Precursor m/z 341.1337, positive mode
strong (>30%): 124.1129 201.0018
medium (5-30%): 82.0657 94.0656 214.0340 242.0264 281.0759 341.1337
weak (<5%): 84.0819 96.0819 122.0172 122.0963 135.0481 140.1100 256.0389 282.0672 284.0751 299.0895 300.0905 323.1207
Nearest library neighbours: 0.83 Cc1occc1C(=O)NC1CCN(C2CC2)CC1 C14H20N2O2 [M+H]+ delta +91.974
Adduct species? [M+H]+
What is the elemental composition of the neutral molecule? C16H21FN2O3S
Q: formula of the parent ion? C16H22FN2O3S+
Fragment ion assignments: 281.0759 C13H14FN2O2S+; 214.0340 C9H9FNO2S+; 201.0018 C8H6FO3S+; 124.1129 C8H14N+; 82.0657 C5H8N+
Enter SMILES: CC1CC(NC(=O)c2cc(S(C)(=O)=O)ccc2F)CN1C1CC1
MS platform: Bruker timsTOF Pro 2
Which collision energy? 40 eV
Collision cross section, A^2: 183.4
